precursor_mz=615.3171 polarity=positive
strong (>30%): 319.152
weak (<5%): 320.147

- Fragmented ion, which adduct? [2M+Na]+
- Which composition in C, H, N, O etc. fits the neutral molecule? C17H20N4O
- Instrument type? Bruker timsTOF Pro 2
- Collision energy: stepped 20/40/60 eV
- Collision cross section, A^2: 239.3
